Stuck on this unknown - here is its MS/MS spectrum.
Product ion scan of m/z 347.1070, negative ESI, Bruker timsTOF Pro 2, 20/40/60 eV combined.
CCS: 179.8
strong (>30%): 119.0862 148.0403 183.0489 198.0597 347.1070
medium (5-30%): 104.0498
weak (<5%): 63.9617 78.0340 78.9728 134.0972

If [M-H]- is correct, the neutral compound is 347.1070 + 1.0073 = 348.1143 Da.
Accurate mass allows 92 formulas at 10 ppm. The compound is C17H20N2O4S (-0.3 ppm, 9 rings plus double bonds).
Given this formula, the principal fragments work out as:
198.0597 C9H12NO2S-, loss of C8H7NO2
183.0489 C9H11O2S-, loss of C8H8N2O2
148.0403 C8H6NO2-, loss of C9H13NO2S
119.0862 C9H11-, loss of C8H8N2O4S
104.0498 C7H6N-, loss of C10H13NO4S
Fragment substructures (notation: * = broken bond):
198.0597 *NS(=O)(=O)c1c(C)cc(C)cc1C
183.0489 *S(=O)(=O)c1c(C)cc(C)cc1C
148.0403 *C(Cc1ccncc1)C(=O)O
119.0862 *c1c(C)cc(C)cc1C
Hit: 3-(pyridin-4-yl)-2-(2,4,6-trimethylbenzenesulfonamido)propanoic acid, C17H20N2O4S, Cc1cc(C)c(S(=O)(=O)NC(Cc2ccncc2)C(=O)O)c(C)c1
